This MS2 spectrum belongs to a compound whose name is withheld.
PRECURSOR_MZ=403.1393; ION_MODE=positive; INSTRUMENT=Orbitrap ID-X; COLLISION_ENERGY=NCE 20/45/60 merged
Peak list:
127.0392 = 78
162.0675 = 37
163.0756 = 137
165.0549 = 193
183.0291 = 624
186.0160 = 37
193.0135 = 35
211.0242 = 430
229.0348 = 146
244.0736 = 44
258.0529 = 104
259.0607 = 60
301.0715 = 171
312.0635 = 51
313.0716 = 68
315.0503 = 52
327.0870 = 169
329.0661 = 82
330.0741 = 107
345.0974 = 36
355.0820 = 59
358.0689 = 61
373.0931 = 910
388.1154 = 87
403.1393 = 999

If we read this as [M+H]+, the neutral should be 403.1393 - 1.0073 = 402.1320 Da.
Formula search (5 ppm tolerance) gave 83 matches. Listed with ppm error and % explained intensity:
C17H18F4N4O3 +1.3 ppm, 95%
C21H22O8 +1.4 ppm, 98%
C19H24F2O5S +1.9 ppm, 96%
Scoring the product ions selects C21H22O8 (mass error +1.4 ppm, RDBE 11).
Observed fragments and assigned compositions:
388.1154 C20H20O8+, loss of a methyl radical (CH3)
373.0931 C19H17O8+, loss of C2H6
355.0820 C19H15O7+, loss of C2H8O
345.0974 C18H17O7+, loss of C3H6O
327.0870 C18H15O6+, loss of C3H8O2
Assigned: Nobiletin / C21H22O8 / COc1ccc(-c2cc(=O)c3c(OC)c(OC)c(OC)c(OC)c3o2)cc1OC
Biosynthetic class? Shikimates and Phenylpropanoids; Flavonoids; Flavones
Family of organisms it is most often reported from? Rutaceae
